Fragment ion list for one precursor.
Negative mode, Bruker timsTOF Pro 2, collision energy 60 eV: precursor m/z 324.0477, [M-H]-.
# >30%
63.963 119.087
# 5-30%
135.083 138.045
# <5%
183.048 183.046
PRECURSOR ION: C15H15ClNO3S-
FRAGMENTS: 183.048 C9H11O2S-; 119.087 C9H11-; 63.963 O2S-
FORMULA: C15H16ClNO3S
GROUPS: phenol; aniline nitrogen; sulfonamide; benzene ring; aryl chloride
SMILES: Cc1cc(C)c(S(=O)(=O)Nc2cc(Cl)ccc2O)c(C)c1
